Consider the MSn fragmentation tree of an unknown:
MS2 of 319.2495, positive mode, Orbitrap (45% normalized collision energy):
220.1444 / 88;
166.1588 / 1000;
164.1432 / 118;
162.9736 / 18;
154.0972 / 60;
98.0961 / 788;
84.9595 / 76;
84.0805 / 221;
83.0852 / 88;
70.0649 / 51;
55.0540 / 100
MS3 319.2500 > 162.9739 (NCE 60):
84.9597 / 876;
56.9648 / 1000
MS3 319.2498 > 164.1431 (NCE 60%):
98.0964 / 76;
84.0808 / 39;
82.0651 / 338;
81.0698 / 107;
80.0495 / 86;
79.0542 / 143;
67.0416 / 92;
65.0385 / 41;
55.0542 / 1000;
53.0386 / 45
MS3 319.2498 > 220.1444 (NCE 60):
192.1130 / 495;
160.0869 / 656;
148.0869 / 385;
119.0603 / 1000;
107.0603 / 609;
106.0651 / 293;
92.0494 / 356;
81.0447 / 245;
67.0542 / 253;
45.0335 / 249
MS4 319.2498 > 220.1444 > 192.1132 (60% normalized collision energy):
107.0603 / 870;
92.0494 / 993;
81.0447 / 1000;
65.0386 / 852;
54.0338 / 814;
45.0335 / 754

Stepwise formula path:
C18H31N4O+ -(C7H13N3O)-> C11H18N+
C18H31N4O+ -(C6H13N)-> C12H18N3O+ -(C2H4)-> C10H14N3O+
{"adduct": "[M+H]+", "formula": "C18H30N4O", "smiles": "C1CCC(CN2CCC(Nc3cc(C)nc(COC)n3)CC2)C1"}
